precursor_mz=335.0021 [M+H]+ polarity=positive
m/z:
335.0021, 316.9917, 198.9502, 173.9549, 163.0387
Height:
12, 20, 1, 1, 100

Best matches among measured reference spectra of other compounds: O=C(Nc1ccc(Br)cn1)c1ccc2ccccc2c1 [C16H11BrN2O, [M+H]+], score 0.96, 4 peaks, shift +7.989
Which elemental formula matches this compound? C14H11BrN2O3
What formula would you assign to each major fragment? 316.9917 C14H10BrN2O2+; 163.0387 C9H7O3+
Neutral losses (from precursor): H2O (water) to 316.9917
In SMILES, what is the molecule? O=C(Nc1ccc(Br)cn1)c1ccc2c(c1)OCCO2
State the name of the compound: N-(5-bromopyridin-2-yl)-2,3-dihydro-1,4-benzodioxine-6-carboxamide
Which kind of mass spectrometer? Orbitrap ID-X
CE: 30% (normalized)
